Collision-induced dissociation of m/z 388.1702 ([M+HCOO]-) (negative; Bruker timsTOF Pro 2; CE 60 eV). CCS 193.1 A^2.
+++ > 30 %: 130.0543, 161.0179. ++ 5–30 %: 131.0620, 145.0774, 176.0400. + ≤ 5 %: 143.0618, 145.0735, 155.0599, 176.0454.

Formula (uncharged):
C19H25N3OS
SMILES:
CSCc1nc2ccccc2n1CC(=O)NCCC1=CCCCC1
